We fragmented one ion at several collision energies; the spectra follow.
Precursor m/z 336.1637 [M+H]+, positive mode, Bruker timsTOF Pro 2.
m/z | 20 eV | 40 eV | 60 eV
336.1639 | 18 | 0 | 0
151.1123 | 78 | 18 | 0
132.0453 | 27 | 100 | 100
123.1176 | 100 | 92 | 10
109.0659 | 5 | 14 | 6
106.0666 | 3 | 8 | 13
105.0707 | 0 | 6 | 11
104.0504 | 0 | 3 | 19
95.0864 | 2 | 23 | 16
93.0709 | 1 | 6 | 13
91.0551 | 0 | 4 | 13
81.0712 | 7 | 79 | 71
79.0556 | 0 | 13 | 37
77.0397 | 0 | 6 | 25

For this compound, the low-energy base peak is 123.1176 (C9H15+) and the high-energy base peak is 132.0453 (C8H6NO+).
Q: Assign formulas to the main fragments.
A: 151.1123 C10H15O+, 132.0453 C8H6NO+, 123.1176 C9H15+, 109.0659 C7H9O+, 106.0666 C7H8N+, 105.0707 C8H9+, 104.0504 C7H6N+, 95.0864 C7H11+
Q: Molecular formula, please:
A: C18H25NO3S
Q: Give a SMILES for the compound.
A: c1cccc(CS(C)(=O)=O)c1NC(=O)C1C(C=C(C)C)C1(C)C
